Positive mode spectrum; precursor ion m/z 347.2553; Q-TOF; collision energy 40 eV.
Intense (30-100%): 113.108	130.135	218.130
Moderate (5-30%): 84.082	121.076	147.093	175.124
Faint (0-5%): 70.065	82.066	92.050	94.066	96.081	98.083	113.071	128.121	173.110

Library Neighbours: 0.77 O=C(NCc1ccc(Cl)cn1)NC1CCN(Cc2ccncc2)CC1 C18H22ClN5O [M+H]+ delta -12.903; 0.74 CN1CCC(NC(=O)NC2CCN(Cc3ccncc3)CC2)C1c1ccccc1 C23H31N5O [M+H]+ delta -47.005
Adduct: [M+H]+
Formula: C18H30N6O
Fragments: 218.130 C12H16N3O+; 175.124 C11H15N2+; 130.135 C6H16N3+; 121.076 C7H9N2+; 113.108 C6H13N2+
Smiles: c1(C)ccc(N2CCC(NC(=O)N3CCN(C)CC3CN)CC2)nc1
